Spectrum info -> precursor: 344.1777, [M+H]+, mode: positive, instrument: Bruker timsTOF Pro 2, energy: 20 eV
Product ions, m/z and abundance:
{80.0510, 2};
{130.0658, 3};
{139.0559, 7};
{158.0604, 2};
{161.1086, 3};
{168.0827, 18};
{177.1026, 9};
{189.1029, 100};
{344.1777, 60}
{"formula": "C19H22FN3O2", "smiles": "COc1cccc(CNCC2CC(=O)N(C)C2c2ccncc2)c1F", "name": "(4S,5R)-4-({[(2-fluoro-3-methoxyphenyl)methyl]amino}methyl)-1-methyl-5-(pyridin-4-yl)pyrrolidin-2-one"}
